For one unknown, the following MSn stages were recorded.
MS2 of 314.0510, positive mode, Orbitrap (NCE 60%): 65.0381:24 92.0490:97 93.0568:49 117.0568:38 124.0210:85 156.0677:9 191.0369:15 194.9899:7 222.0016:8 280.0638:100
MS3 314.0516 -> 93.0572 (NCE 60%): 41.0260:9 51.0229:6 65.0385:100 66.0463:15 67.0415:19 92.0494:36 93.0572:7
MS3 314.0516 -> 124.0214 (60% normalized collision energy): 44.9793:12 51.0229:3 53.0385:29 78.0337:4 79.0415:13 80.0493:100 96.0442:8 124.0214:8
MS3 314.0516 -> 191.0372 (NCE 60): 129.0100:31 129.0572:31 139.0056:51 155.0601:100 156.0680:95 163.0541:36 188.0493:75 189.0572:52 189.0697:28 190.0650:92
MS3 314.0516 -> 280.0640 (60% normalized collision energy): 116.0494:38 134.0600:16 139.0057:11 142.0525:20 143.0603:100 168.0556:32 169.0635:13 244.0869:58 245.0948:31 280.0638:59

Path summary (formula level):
C16H13ClN3S+ -(C10H6ClN2S)-> C6H7N+
C16H13ClN3S+ -(C10H7ClN2)-> C6H6NS+
C16H13ClN3S+ -(C6H5NS)-> C10H8ClN2+
C16H13ClN3S+ -(H2S)-> C16H11ClN3+
1. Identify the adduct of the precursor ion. [M+H]+
2. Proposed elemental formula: C16H12ClN3S
3. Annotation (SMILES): Clc1ccc(-c2ccc(SCc3cccnc3)nn2)cc1
